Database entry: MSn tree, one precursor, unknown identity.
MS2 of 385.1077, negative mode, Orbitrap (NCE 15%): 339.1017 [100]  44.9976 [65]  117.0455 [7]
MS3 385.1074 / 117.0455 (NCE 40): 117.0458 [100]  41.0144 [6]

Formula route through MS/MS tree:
C19H18ClN4O3-, minus C12H13ClN2O3 gives C7H5N2-
adduct: [M+HCOO]-
formula: C18H17ClN4O
smiles: O=C(NCc1ccc(Cl)cc1)N1CC(n2cnc3ccccc32)C1
